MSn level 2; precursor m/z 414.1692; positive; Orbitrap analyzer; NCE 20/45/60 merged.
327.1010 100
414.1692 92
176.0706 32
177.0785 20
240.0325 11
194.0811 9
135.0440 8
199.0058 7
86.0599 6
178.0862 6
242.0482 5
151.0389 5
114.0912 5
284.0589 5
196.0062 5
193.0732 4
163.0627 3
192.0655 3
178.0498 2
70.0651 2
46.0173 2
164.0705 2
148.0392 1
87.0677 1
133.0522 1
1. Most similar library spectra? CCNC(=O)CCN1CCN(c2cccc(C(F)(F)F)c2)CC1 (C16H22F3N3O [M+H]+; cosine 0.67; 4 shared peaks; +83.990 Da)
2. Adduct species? [M+H]+
3. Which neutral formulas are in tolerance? C18H27N3O6S (-0.3 ppm), C11H27N9O4S2 (-2.0 ppm), C11H24FN9O5S (+3.4 ppm); 66 CHNOPSFCl formulas within 5 ppm
4. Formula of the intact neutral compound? C18H27N3O6S
5. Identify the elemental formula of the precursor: C18H28N3O6S+
6. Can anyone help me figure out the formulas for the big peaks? 327.1010 C14H19N2O5S+, 240.0325 C10H10NO4S+, 177.0785 C10H11NO2+, 176.0706 C10H10NO2+, 135.0440 C8H7O2+
7. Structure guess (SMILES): COc1ccc(S(=O)(=O)N2CCOCC2)cc1C(=O)NCCN1CCOCC1
